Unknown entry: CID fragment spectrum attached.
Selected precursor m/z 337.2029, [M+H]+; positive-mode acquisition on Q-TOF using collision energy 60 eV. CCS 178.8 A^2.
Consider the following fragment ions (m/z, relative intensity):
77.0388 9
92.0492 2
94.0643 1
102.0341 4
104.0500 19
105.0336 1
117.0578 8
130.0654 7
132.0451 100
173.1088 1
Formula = C20H24N4O
Smiles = CN(Cc1nc2ccccc2o1)CC1CCN(C)C1c1cccnc1
